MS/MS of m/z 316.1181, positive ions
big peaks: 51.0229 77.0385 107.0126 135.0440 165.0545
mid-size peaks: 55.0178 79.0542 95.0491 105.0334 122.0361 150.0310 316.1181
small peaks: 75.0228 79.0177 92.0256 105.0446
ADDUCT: [M+H]+
FORMULA: C17H17NO5
FRAGMENTS: 165.0545 C9H9O3+; 135.0440 C8H7O2+; 77.0385 C6H5+
GROUPS: amide, methoxy, benzene ring
SMILES: COc1cccc(OC)c1C(=O)NCc1ccc2c(c1)OCO2
INSTRUMENT: Orbitrap ID-X, MSn scans merged into one pseudo-MS2
COLLISION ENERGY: stepped or merged NCE 20/30/40/60
